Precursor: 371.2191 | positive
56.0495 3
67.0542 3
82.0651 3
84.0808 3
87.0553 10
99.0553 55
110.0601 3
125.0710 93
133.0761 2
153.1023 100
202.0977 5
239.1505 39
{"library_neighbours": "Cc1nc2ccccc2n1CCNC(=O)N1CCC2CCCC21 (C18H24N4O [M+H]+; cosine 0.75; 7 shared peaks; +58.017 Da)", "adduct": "[M+H]+", "candidate_formulas": "C19H26N6O2 (+0.3 ppm), C15H31FN2O7 (+0.8 ppm), C16H35FN2O2S2 (-1.6 ppm), C18H30N2O6 (+3.9 ppm), C17H31N4O3P (-4.2 ppm); 25 CHNOPSFCl formulas within 5 ppm", "formula": "C19H26N6O2", "precursor_ion": "C19H27N6O2+", "fragments": "239.1505 C11H19N4O2+, 153.1023 C8H13N2O+, 125.0710 C6H9N2O+, 99.0553 C4H7N2O+, 87.0553 C3H7N2O+", "diagnostic_ions": "84.0808 = tetrahydropyridinium (piperidine type)", "groups": "urea; benzene ring; piperidine; imidazole", "smiles": "Cc1nc2ccccc2n1CCNC(=O)N1CCC(N2CCNC2=O)CC1", "name": "N-[2-(2-methyl-1H-1,3-benzodiazol-1-yl)ethyl]-4-(2-oxoimidazolidin-1-yl)piperidine-1-carboxamide", "instrument": "Orbitrap ID-X", "collision_energy": "60% (normalized)"}
